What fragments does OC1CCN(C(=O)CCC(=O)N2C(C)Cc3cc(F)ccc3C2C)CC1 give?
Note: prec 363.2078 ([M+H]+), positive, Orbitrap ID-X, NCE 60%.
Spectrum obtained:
84.0808;0.509 "C5H10N+"
100.0394;0.328 "C4H6NO2+"
109.0449;0.165 "C7H6F+"
123.0605;0.106 "C8H8F+"
135.0606;0.567 "C9H8F+"
156.1020;0.583 "C8H14NO2+"
163.0920;0.715 "C11H12F+"
184.0971;1.000 "C9H14NO3+"
